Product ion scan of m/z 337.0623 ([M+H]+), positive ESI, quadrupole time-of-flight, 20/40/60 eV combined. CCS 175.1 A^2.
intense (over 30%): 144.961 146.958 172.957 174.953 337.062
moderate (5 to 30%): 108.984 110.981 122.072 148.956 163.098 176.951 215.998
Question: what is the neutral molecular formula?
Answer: C15H14Cl2N4O
Question: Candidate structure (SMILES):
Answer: n1cccnc1N1CCN(C(=O)c2cc(Cl)cc(Cl)c2)CC1
